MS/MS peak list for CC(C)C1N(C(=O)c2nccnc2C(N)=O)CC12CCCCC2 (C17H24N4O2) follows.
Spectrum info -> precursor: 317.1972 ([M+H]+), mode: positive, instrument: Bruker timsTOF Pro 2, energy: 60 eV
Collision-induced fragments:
67.0548: 13 | 79.0296: 100 | 81.0703: 12 | 93.0704: 9 | 94.0404: 11 | 95.0860: 37 | 122.0351: 10 | 150.0301: 37
